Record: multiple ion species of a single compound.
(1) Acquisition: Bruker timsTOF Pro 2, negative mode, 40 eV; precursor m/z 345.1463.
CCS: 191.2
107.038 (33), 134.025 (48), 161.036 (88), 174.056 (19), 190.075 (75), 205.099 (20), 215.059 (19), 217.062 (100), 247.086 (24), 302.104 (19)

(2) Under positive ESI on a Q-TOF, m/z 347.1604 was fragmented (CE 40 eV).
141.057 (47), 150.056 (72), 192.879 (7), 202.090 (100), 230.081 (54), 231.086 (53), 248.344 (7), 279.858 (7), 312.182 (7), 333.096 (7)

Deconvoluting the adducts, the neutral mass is 346.1536 from 345.1463 as [M-H]-; 346.1531 from 347.1604 as [M+H]+.
1. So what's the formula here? C18H22N2O5
2. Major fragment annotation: from the [M-H]- precursor, 217.062 C11H9N2O3-; 205.099 C11H13N2O2-; 190.075 C10H10N2O2-; 161.036 C8H5N2O2-; 107.038 C6H5NO-
3. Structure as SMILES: COC(=O)C1CC(C(=O)Nc2ccc(OC)cc2C(=O)NC2CC2)C1
